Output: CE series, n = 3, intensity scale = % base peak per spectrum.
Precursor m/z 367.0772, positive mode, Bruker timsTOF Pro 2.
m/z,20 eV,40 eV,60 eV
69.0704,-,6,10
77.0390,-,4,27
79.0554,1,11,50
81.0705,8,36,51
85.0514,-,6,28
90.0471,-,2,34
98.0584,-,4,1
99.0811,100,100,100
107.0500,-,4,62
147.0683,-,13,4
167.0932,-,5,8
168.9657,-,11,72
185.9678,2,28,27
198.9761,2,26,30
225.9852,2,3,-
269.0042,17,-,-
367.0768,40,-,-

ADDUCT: [M+H]+
FRAGMENTS: 269.0042 C9H10BrN4O+, 198.9761 C8H8BrO+, 168.9657 C7H6Br+, 147.0683 C7H7N4+, 107.0500 C7H7O+, 99.0811 C6H11O+, 90.0471 C7H6+, 85.0514 C2H5N4+
FORMULA: C15H19BrN4O2
SMILES: C1CC(Cn2nnnc2COc2ccc(Br)cc2C)CCO1
